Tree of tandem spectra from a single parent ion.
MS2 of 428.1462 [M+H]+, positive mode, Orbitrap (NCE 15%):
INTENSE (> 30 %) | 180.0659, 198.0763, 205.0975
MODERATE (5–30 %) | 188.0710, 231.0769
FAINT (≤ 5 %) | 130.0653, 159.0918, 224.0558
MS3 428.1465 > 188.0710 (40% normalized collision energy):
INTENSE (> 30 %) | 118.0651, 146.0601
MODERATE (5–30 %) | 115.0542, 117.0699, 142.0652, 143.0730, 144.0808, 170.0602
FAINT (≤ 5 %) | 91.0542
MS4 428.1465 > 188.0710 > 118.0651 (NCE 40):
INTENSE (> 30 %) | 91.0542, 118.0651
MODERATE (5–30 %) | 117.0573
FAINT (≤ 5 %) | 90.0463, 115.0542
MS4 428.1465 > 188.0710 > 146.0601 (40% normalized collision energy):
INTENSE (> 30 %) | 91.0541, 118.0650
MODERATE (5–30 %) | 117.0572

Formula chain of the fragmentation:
C21H22N3O7+ -(C10H12N2O5)-> C11H10NO2+ -(C3H2O2)-> C8H8N+
C21H22N3O7+ -(C10H12N2O5)-> C11H10NO2+ -(C2H2O)-> C9H8NO+
{"formula": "C21H21N3O7", "smiles": "COc1cc(NC(=O)NC(Cc2c[nH]c3ccccc23)C(=O)O)c(C(=O)O)cc1OC"}
